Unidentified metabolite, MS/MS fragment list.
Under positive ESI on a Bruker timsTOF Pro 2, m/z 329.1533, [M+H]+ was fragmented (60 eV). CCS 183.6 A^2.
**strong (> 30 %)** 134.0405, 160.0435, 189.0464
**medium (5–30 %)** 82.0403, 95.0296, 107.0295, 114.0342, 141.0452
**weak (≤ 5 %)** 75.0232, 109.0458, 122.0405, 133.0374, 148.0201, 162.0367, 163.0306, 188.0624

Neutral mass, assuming [M+H]+: 329.1533 - 1.0073 = 328.1460 Da.
With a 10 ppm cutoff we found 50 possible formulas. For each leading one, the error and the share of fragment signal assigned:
C13H18F2N6O2 +0.3 ppm, 59%
C10H25ClN6O2S +3.7 ppm, 85%
C16H17FN6O +3.8 ppm, 100%
C9H25N6O3PS +4.2 ppm, 88%
With C16H17FN6O, the peak at m/z 109.0458 becomes C7H6F+; with C9H25N6O3PS it stays unassigned.
Fragment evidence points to C16H17FN6O; deviation +3.8 ppm, 11 rings plus double bonds.
Assign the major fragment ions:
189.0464 C10H6FN2O+, loss of C6H12N4
188.0624 C10H7FN3+, loss of C6H11N3O
160.0435 C9H5FN2+, loss of C7H13N4O
141.0452 C9H5N2+, loss of C7H13FN4O
95.0296 C6H4F+, loss of C10H14N6O
82.0403 C3H4N3+, loss of C13H14FN3O
Annotation: CC(C)n1cnnc1CNC(=O)c1ccn(-c2cccc(F)c2)n1, C16H17FN6O
